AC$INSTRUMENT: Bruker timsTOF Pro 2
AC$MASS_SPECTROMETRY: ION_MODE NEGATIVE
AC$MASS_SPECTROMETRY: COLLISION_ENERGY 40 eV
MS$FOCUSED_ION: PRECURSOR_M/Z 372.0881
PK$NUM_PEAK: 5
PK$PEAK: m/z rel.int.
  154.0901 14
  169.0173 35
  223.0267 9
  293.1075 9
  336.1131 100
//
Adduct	[M+Cl]-
Candidate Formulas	C14H22ClF2N3S (-1.2 ppm), C16H20ClN3O3 (-1.8 ppm), C12H21F2N5S2 (-5.8 ppm); 59 CHNOPSFCl formulas within 10 ppm
Formula	C16H20ClN3O3
Smiles	CC(C)N1CC(C(=O)Nc2ccc(C(N)=O)c(Cl)c2)CCC1=O
